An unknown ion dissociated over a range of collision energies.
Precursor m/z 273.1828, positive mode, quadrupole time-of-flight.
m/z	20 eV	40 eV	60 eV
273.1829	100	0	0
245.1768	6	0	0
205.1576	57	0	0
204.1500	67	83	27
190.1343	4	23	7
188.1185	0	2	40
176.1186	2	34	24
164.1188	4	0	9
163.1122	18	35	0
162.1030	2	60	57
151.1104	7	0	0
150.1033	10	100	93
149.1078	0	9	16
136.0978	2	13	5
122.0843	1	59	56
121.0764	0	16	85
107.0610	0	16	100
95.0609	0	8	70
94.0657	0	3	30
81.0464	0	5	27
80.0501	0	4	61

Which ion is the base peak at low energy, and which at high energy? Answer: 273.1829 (C14H21N6+) and 107.0610 (C6H7N2+), respectively.
{"adduct": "[M+H]+", "fragments": "205.1576 C12H19N3+; 204.1500 C12H18N3+; 190.1343 C11H16N3+; 188.1185 C11H14N3+; 176.1186 C10H14N3+; 163.1122 C9H13N3+; 162.1030 C9H12N3+; 150.1033 C8H12N3+", "formula": "C14H20N6", "smiles": "CC(C)c1nccc(N2CCC(n3ccnn3)CC2)n1"}
